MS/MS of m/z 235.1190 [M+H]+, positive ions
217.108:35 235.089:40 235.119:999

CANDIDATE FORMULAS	C11H14N4O2 (+0.2 ppm), C11H22OS2 (+2.2 ppm), C6H15ClN8 (+3.9 ppm), C8H15FN4O3 (-4.7 ppm)
FORMULA	C11H14N4O2
FRAGMENTS	217.108 C11H13N4O+
RDBE	7
GROUPS	carboxylic acid; imidazole; pyrazole
SMILES	n1(C)nc(C)c(C(=O)O)c1-n1ccnc1CC
INSTRUMENT	Orbitrap ID-X
COLLISION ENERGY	20% (normalized)
